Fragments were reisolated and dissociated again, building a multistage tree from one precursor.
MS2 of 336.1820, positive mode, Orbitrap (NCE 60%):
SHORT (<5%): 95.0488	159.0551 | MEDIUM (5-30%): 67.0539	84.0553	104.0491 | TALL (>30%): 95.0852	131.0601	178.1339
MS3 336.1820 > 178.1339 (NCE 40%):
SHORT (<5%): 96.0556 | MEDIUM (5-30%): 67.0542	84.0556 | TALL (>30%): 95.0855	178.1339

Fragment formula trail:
C19H22N5O+ -(C9H6N2O)-> C10H16N3+
Which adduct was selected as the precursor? [M+H]+
Write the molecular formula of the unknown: C19H21N5O
Structure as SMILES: O=C(Cc1[nH]nc2ccccc12)Nc1cc(C2CC3CCC2C3)[nH]n1
